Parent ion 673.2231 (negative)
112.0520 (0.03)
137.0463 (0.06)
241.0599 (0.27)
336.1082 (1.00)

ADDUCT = [2M-H]-
NEUTRAL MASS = 337.1150
FORMULA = C15H14F3N5O
FRAGMENTS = 336.1082 C15H13F3N5O-; 241.0599 C11H8F3N2O-; 137.0463 C5H5N4O-
SMILES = Cc1nc(CNC(=O)c2cc3cc(C(F)(F)F)ccc3n2C)n[nH]1
NAME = 1-methyl-N-[(5-methyl-1H-1,2,4-triazol-3-yl)methyl]-5-(trifluoromethyl)-1H-indole-2-carboxamide
INSTRUMENT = Bruker timsTOF Pro 2
COLLISION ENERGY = 40 eV
CCS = 244.7
